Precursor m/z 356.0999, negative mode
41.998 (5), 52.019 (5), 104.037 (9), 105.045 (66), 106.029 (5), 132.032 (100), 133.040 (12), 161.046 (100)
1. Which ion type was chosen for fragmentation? [M+HCOO]-
2. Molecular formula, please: C15H13N5O3
3. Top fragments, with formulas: 133.040 C7H5N2O-, 106.029 C6H4NO-, 105.045 C6H5N2-, 104.037 C6H4N2-, 41.998 CNO-
4. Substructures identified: methoxy; urea; benzene ring
5. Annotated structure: COc1ccc(NC(=O)Nc2ccc3[nH]nnc(=O)c3c2)cc1
6. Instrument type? Orbitrap ID-X
7. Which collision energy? NCE 60
